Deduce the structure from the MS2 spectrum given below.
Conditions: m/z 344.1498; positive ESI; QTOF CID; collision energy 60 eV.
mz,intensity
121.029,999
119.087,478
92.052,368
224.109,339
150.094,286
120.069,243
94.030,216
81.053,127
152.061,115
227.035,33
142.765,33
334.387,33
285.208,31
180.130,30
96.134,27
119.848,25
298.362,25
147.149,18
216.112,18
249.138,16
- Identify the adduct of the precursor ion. [M+H]+
- Monoisotopic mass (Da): 343.1420
- Precursor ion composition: C19H22NO5+
- Give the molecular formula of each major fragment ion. 121.029 C7H5O2+, 119.087 C9H11+, 92.052 C6H6N+
- What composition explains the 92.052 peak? C6H6N+
- Neutral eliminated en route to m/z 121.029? C12H17NO3
- What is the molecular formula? C19H21NO5
- double_bond_equivalents: 10
- What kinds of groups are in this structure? ester; amide; methoxy; benzene ring; furan
- Structure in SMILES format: COC(=O)c1cc(CNC(=O)C2Cc3cc(C)c(C)cc3O2)oc1C
